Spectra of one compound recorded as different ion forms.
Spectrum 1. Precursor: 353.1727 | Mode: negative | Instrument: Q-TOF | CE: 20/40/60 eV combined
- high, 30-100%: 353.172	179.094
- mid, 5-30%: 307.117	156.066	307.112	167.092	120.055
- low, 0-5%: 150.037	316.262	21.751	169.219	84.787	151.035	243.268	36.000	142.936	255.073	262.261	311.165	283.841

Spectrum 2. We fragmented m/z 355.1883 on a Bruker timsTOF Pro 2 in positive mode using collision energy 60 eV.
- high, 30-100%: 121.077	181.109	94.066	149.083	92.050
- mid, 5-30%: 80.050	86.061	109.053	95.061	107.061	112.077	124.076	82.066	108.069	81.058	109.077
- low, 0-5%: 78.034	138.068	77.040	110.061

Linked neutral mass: 354.1800 from 353.1727 as [M-H]-; 354.1810 from 355.1883 as [M+H]+
Molecular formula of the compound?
C18H22N6O2
Which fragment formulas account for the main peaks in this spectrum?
from the [M-H]- precursor, 179.094 C8H11N4O-, 120.055 C6H6N3-
Assigned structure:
COC1CN(Cc2nc(CCc3ccccc3)no2)CC1c1c[nH]nn1
